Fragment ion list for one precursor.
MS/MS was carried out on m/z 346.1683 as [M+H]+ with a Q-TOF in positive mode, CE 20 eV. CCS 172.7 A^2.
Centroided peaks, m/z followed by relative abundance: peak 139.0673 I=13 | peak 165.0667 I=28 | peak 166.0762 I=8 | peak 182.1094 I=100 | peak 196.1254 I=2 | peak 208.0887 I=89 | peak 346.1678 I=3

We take [M+H]+, so the intact neutral weighs 346.1683 - 1.0073 = 345.1610 Da.
Taking C17H20FN5O2 from the 49 candidates at 10 ppm (+2.7 ppm error, RDBE 10).
Assign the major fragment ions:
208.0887 C10H11FN3O+, loss of C7H10N2O
182.1094 C9H13FN3+, loss of C8H8N2O2
166.0762 C8H9FN3+, loss of C9H12N2O2
165.0667 C8H9N2O2+, loss of C9H12FN3
139.0673 C7H8FN2+, loss of C10H13N3O2
Bond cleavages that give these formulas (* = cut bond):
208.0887 *C(=O)N1CCN(c2ncccc2F)CC1
182.1094 *N1CCN(c2ncccc2F)CC1
165.0667 *C(=O)Nc1cc(C)cnc1OC
Everything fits c1(C)cnc(OC)c(NC(=O)N2CCN(c3ncccc3F)CC2)c1, a C17H20FN5O2 molecule.
